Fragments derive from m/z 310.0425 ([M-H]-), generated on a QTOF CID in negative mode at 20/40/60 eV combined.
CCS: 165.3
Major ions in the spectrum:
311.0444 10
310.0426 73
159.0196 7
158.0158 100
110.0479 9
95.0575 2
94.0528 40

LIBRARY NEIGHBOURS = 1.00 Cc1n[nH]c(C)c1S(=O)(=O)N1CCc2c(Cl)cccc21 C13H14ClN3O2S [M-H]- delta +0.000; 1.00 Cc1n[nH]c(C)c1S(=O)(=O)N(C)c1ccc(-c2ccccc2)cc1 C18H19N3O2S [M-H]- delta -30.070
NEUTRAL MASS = 311.0495
FORMULA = C13H14ClN3O2S
FRAGMENTS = 94.0528 C5H6N2-
SMILES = Cc1n[nH]c(C)c1S(=O)(=O)N1CCc2cc(Cl)ccc21
